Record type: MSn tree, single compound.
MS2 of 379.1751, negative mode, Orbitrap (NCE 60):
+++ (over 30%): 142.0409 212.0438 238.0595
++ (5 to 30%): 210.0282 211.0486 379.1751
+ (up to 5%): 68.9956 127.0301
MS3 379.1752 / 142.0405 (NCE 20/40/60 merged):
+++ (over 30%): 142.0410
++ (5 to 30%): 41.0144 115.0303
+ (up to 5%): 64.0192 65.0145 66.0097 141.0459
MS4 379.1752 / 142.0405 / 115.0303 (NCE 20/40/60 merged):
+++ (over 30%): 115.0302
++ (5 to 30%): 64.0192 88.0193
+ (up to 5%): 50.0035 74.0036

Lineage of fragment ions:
C19H22F3N4O-, minus C11H18F3NO gives C8H4N3-, minus CHN gives C7H3N2-
- In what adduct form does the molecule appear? [M-H]-
- Which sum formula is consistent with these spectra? C19H23F3N4O
- Give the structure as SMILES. FC(F)(F)c1nc(NC2CCN(CC3CCCO3)CC2)c2ccccc2n1
